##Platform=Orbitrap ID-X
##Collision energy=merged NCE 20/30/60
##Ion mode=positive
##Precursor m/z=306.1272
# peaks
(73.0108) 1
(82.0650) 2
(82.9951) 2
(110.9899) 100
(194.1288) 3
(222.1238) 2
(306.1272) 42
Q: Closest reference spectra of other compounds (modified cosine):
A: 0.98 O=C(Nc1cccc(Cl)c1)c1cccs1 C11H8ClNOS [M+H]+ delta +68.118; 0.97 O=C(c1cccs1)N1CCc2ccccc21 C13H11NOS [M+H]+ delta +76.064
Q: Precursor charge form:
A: [M+H]+
Q: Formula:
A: C15H19N3O2S
Q: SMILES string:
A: CC(C)c1nnc(C2CCN(C(=O)c3ccsc3)CC2)o1
